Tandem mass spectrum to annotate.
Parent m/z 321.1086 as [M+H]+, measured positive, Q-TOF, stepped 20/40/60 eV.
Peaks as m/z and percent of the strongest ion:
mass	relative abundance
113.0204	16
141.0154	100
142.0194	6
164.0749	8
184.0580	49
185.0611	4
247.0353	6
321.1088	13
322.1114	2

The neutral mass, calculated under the [M+H]+ assumption, is 321.1086 - 1.0073 = 320.1013 Da.
Of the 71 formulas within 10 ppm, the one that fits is C13H18F2N2O3S (+2.2 ppm, RDBE 5).
Consistent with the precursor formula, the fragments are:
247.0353 C9H9F2N2O2S+, loss of C4H10O
164.0749 C6H14NO2S+, loss of C7H5F2NO
141.0154 C7H3F2O+, loss of C6H16N2O2S
113.0204 C6H3F2+, loss of C7H16N2O3S
Fragment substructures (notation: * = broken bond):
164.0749 *CCNS(=O)(=O)CCCC
141.0154 *C(=O)c1c(F)cccc1F
113.0204 *c1c(F)cccc1F
On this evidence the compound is N-[2-(butane-1-sulfonamido)ethyl]-2,6-difluorobenzamide (C13H18F2N2O3S), SMILES CCCCS(=O)(=O)NCCNC(=O)c1c(F)cccc1F.
